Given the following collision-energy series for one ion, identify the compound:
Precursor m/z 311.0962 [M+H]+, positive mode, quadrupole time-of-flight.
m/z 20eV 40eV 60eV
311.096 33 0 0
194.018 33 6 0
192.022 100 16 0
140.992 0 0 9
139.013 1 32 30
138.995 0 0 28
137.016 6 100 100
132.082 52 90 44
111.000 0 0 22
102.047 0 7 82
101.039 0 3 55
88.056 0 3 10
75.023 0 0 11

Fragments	192.022 C10H7ClNO+, 132.082 C6H11FNO+, 111.000 C6H4Cl+, 75.023 C6H3+
Formula	C15H16ClFN2O2
Smiles	OCC1CC(F)CN1Cc1ncc(-c2cccc(Cl)c2)o1
